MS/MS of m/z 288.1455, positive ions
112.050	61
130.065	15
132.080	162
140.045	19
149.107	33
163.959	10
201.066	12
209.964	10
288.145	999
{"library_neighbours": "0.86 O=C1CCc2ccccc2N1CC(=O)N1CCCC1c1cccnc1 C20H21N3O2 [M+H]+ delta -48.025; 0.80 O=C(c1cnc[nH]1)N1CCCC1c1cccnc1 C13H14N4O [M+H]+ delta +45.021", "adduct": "[M+H]+", "formula": "C14H17N5O2", "fragments": "149.107 C9H13N2+; 132.080 C9H10N+; 112.050 C4H6N3O+", "rdbe": "9", "groups": "amide; pyridine; pyrrolidine", "smiles": "C1CCC(c2cccnc2)N1C(=O)Cn1ncn(C)c1=O", "instrument": "Orbitrap ID-X", "collision_energy": "20% (normalized)"}
